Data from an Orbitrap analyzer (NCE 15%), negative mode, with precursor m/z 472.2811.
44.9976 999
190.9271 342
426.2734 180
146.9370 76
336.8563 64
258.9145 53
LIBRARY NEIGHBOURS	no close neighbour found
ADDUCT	[M+HCOO]-
FORMULA	C25H37N3O3
SMILES	CC(C)C1CCC(C(=O)NC(Cc2ccccc2)C(=O)N2CCC(C(N)=O)CC2)CC1
